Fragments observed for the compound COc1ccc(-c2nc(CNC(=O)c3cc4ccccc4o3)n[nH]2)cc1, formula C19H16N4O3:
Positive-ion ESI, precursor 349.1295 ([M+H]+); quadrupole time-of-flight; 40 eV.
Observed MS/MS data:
89.039 10 C7H5+
133.065 3
134.060 95 C8H8NO+
145.029 100 C9H5O2+
160.076 4
162.055 5 C9H8NO2+
188.083 55 C10H10N3O+
